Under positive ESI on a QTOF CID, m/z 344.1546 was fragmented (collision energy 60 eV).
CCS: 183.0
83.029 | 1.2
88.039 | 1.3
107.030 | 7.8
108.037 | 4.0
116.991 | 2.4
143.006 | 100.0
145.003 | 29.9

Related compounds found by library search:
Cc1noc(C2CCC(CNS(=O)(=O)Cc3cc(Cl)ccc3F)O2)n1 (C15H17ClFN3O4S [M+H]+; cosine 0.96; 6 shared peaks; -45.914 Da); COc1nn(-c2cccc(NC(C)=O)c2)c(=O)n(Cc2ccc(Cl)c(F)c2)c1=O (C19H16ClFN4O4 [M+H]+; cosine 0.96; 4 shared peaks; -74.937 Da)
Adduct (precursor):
[M+H]+
Neutral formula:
C16H23ClFN3O2
What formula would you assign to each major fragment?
143.006 C7H5ClF+, 108.037 C7H5F+, 107.030 C7H4F+
How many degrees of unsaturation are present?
6
Substructures:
amide, urea, benzene ring, aryl fluoride, aryl chloride
Output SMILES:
CCC(C)NC(=O)C(C)NC(=O)N(C)Cc1ccc(Cl)c(F)c1
